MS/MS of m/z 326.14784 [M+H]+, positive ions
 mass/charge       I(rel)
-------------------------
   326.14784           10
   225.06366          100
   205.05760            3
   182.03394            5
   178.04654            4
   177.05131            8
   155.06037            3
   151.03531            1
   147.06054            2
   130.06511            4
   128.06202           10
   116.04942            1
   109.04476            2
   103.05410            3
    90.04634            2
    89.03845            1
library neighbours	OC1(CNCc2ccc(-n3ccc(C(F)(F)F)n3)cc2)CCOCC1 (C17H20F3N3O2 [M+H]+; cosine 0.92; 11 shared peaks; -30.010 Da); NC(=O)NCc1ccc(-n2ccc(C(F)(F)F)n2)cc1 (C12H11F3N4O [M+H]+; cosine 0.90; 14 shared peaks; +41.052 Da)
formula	C16H18F3N3O
fragments	225.06366 C11H8F3N2+, 178.04654 C10H6F2N+, 130.06511 C9H8N+
groups	secondary amine; benzene ring; pyrazole; trifluoromethyl
smiles	FC(F)(F)c1ccn(-c2ccc(CNC3CCOCC3)cc2)n1
name	N-({4-[3-(trifluoromethyl)-1H-pyrazol-1-yl]phenyl}methyl)oxan-4-amine
instrument	Orbitrap ID-X
collision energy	merged NCE 15/20/30/60
